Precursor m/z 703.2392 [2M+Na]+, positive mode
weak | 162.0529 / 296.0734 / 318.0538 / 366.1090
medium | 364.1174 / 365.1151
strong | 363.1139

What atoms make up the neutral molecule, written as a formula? C19H20N2O2S
Main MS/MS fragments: 363.1139 C19H20N2NaO2S+
Structure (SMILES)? Cc1ccc(NC(=O)C2CSc3ccccc32)c(C(=O)N(C)C)c1
MS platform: Bruker timsTOF Pro 2
CE: 60 eV
Collision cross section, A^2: 260.9
